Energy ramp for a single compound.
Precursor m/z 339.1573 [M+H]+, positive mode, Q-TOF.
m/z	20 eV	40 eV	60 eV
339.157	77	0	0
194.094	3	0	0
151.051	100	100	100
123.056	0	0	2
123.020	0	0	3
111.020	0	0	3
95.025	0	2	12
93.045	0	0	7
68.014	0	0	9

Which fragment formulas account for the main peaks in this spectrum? 151.051 C7H7N2O2+, 95.025 C4H3N2O+. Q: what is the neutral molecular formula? C17H18N6O2. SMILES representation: N#Cc1ccnc(N2CCN(C(=O)c3cc4n(n3)CCCO4)CC2)c1.
